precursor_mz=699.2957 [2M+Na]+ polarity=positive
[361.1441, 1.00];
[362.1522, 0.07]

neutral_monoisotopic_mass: 338.1543. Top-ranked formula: C19H19FN4O. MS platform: Bruker timsTOF Pro 2. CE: 60 eV. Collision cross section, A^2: 263.6.
